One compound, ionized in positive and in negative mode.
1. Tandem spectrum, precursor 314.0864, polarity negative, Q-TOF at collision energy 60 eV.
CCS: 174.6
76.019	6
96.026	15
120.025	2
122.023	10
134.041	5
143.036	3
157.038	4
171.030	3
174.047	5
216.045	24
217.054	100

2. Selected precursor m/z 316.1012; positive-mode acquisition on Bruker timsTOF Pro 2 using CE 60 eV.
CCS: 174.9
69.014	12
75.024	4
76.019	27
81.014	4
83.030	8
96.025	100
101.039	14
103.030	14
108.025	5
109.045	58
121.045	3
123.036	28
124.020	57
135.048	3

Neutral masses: 315.0937 from 314.0864 as [M-H]-, 315.0939 from 316.1012 as [M+H]+.
{"formula": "C15H11F2N5O", "fragments": "from the [M+H]+ precursor, 124.020 C6H3FNO+, 123.036 C6H4FN2+, 109.045 C7H6F+, 103.030 C6H3N2+", "smiles": "O=C(Nc1nnc(Cc2ccc(F)cc2)[nH]1)c1ccncc1F", "name": "3-fluoro-N-{5-[(4-fluorophenyl)methyl]-4H-1,2,4-triazol-3-yl}pyridine-4-carboxamide"}
